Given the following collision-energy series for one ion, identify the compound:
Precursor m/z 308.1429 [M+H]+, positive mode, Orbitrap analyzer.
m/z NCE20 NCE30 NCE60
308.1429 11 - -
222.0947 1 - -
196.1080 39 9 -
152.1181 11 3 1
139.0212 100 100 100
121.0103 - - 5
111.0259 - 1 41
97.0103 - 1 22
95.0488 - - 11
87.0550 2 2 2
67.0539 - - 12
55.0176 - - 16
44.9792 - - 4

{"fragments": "196.1080 C9H14N3O2+, 152.1181 C8H14N3+, 139.0212 C7H7OS+, 111.0259 C6H7S+, 97.0103 C5H5S+, 95.0488 C6H7O+, 67.0539 C5H7+, 55.0176 C3H3O+", "formula": "C15H21N3O2S", "smiles": "C1CNC(=O)N1C1CCN(C(=O)c2sccc2CC)CC1"}
